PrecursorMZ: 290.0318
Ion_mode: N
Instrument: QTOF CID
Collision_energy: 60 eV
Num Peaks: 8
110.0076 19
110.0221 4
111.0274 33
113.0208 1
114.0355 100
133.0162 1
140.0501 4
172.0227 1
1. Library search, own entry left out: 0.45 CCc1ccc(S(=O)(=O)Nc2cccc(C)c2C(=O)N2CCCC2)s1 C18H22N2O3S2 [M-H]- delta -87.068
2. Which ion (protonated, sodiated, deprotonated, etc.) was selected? [M-H]-
3. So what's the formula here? C14H13NO2S2
4. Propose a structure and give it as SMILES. C#Cc1cccc(NS(=O)(=O)c2ccc(CC)s2)c1
